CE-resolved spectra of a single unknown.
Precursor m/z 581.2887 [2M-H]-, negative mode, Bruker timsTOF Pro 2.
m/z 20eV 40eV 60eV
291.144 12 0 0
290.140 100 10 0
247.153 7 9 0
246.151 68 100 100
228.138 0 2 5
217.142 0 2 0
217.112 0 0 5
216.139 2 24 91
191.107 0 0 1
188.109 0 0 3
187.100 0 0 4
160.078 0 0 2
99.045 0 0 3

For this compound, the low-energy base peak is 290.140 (C16H20NO4-) and the high-energy base peak is 246.151 (C15H20NO2-).
FRAGMENTS	290.140 C16H20NO4-, 246.151 C15H20NO2-, 216.139 C14H18NO-
FORMULA	C16H21NO4
SMILES	CCC(NC(=O)C1CCCOC1)(C(=O)O)c1ccccc1
NAME	2-[(oxan-3-yl)formamido]-2-phenylbutanoic acid
